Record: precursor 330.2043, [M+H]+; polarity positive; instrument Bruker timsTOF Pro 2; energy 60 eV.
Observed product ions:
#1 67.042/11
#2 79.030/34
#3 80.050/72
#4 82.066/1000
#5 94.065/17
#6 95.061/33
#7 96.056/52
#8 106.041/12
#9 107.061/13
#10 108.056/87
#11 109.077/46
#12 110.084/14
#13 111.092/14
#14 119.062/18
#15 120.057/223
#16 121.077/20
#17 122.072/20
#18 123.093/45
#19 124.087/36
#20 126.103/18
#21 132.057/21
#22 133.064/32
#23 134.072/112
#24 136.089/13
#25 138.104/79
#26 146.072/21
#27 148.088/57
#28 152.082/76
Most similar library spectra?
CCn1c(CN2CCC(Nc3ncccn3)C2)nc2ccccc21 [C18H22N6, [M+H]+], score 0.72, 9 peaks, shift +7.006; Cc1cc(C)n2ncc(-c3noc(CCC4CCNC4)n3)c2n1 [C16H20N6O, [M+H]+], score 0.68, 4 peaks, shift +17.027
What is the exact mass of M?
329.1964
Assigned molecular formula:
C16H23N7O
What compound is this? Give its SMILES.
C1CC(Nc2ncccn2)CN1CC(=O)Nc1c(C)nn(C)c1C
